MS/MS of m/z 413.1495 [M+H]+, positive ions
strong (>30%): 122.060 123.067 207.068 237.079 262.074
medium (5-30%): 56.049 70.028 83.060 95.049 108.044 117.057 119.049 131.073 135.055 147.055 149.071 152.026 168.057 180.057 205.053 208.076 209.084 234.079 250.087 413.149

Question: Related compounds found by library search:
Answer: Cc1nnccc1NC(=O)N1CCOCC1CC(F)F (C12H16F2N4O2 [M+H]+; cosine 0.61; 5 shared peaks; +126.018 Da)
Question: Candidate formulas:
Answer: C20H21ClN6O2 (+1.9 ppm), C15H26F5O5P (-3.8 ppm), C11H25N8O5PS (+3.9 ppm), C10H27ClFN6O6P (+4.8 ppm); 95 CHNOPSFCl formulas within 5 ppm
Question: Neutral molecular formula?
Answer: C20H21ClN6O2
Question: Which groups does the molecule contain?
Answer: amide; methoxy; aniline nitrogen; benzene ring; piperazine; aryl chloride
Question: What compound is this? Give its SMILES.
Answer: COc1ccc(-n2nnc(C(=O)N3CCN(c4cc(Cl)ccc4C)CC3)n2)cc1
Question: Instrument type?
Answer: Orbitrap ID-X
Question: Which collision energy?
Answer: NCE 20/30/60 merged
